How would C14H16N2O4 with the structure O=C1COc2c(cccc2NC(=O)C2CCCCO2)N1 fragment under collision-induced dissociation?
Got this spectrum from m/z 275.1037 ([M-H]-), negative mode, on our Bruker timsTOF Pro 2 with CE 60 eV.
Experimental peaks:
133.040	100
135.056	38
132.032	33
161.035	8
147.032	7
105.021	5
118.027	3
176.027	2
